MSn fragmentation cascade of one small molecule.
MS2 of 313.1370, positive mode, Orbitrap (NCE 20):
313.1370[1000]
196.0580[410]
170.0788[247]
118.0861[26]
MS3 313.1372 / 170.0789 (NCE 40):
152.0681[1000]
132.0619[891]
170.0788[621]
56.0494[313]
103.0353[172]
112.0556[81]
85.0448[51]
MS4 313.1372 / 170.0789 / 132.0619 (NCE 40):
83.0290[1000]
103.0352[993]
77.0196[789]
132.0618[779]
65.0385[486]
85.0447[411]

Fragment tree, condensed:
C12H20F3N2O4+, minus C6H9NO3 gives C6H11F3NO+, minus FH3O gives C6H8F2N+
So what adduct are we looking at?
[M+H]+
Based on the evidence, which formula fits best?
C12H19F3N2O4
What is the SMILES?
O=C(NCC1COCCO1)N1CCC(O)(C(F)(F)F)CC1
Common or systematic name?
N-[(1,4-dioxan-2-yl)methyl]-4-hydroxy-4-(trifluoromethyl)piperidine-1-carboxamide
